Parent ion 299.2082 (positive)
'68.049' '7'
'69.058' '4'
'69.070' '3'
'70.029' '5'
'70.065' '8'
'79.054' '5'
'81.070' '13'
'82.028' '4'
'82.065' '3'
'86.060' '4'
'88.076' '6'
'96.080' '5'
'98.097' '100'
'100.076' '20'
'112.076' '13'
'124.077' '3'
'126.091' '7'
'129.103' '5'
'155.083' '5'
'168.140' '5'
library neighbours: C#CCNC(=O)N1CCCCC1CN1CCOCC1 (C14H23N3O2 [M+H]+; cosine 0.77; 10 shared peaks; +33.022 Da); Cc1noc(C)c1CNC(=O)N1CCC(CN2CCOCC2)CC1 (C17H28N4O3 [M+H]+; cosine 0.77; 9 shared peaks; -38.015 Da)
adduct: [M+H]+
neutral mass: 298.2005
formula: C14H26N4O3
groups: amide, tertiary amine, urea, morpholine, pyrrolidine
smiles: N(CCC(=O)N1CC(CC)C(N2CCOCC2)C1)C(N)=O
instrument: Bruker timsTOF Pro 2
collision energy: 60 eV
ccs: 163.5
